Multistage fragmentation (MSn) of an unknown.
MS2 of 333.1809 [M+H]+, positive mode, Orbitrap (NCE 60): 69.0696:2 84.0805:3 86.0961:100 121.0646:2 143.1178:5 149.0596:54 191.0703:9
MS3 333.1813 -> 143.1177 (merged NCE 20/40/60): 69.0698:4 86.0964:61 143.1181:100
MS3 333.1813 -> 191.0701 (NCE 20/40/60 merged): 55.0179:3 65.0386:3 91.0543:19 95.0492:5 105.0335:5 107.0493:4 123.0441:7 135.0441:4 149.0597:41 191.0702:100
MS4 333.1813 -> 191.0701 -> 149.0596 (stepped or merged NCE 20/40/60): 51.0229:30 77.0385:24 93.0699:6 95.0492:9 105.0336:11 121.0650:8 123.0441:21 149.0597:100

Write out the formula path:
C18H25N2O4+ -(C11H10O3)-> C7H15N2O+
C18H25N2O4+ -(C7H14N2O)-> C11H11O3+ -(C2H2O)-> C9H9O2+
{"formula": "C18H24N2O4", "smiles": "O=C(CCc1ccc2c(c1)OCCO2)NCC(=O)N1CCCCC1"}
